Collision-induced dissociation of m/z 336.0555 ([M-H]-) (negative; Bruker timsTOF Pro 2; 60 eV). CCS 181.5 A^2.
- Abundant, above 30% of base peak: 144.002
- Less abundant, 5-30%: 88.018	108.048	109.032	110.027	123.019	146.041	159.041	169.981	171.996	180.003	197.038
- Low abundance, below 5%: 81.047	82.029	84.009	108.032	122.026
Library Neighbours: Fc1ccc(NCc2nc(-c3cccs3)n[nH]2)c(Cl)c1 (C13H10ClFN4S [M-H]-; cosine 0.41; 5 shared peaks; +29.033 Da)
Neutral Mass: 337.0629
Candidate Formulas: C15H13ClFN3O3 (-0.5 ppm), C11H12ClN9S (+0.8 ppm), C15H16Cl2F3N (+4.7 ppm), C13H13Cl2N7 (+5.4 ppm); 93 CHNOPSFCl formulas within 10 ppm
Formula: C15H13ClFN3O3
Fragments: 180.003 C9H4ClFN-, 146.041 C9H5FN-, 144.002 C6H4ClFN-
Smiles: Cc1cc(C(=O)NC2CCN(c3ccc(F)c(Cl)c3)C2=O)on1
